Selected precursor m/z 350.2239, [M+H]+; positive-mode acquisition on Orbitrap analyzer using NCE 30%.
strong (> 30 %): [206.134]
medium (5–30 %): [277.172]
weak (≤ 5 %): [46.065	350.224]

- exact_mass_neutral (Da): 349.2166
- Proposed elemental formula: C19H28FN3O2
- Note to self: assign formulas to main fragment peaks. 277.172 C16H22FN2O+; 206.134 C13H17FN+
- Best-matching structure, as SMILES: CC(NC(=O)CN1CCC(Cc2cccc(F)c2)CC1)C(=O)N(C)C
